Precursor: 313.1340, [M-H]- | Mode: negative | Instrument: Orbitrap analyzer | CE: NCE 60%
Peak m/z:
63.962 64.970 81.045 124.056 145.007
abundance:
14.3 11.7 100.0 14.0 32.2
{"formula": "C13H22N4O3S", "fragments": "81.045 C4H5N2-; 64.970 HO2S-; 63.962 O2S-", "smiles": "Cn1cc(S(=O)(=O)NCC2(N3CCOCC3)CCC2)cn1"}
